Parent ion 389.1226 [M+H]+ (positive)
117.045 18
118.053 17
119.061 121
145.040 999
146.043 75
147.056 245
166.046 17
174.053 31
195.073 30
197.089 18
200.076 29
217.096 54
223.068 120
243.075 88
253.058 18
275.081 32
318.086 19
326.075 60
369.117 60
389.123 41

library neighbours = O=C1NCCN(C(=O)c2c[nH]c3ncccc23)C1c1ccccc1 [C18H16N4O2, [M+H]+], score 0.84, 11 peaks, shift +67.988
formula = C19H15F3N4O2
precursor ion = C19H16F3N4O2+
fragments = 147.056 C8H7N2O+; 145.040 C8H5N2O+; 119.061 C7H7N2+
rdbe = 13
smiles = O=C1NCCN(C(=O)c2c[nH]c3ncccc23)C1c1ccc(C(F)(F)F)cc1
instrument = Bruker timsTOF Pro 2
collision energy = 40 eV
ccs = 195.2
